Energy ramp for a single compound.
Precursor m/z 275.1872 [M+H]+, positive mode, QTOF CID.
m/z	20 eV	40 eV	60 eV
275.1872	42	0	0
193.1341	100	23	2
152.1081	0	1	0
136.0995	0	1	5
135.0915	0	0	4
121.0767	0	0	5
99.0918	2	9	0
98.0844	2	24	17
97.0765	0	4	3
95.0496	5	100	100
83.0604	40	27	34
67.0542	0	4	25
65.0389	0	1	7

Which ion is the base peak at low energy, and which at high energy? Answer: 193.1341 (C11H17N2O+) and 95.0496 (C6H7O+), respectively.
FRAGMENTS	193.1341 C11H17N2O+; 98.0844 C5H10N2+; 95.0496 C6H7O+; 83.0604 C4H7N2+; 67.0542 C5H7+
FORMULA	C15H22N4O
SMILES	C1(C(=O)N2CCN(C)C(c3nccn3C)C2)=CCCC1
